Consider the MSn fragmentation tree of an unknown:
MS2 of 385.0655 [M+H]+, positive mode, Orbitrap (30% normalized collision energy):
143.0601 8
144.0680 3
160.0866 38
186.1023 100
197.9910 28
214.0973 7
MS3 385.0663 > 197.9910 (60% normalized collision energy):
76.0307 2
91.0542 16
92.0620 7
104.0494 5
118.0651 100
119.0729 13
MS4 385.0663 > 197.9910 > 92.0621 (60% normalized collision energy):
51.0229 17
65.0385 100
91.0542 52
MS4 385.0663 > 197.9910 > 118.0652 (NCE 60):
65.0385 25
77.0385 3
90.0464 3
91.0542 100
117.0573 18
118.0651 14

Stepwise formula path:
C18H18BrN4O+ -(C10H9N3O)-> C8H9BrN+ -(BrH)-> C8H8N+
Molecular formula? C18H17BrN4O
Candidate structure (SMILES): c12ccccc1c(C=NNC(=O)C(C)Nc1ccc(Br)cc1)c[nH]2
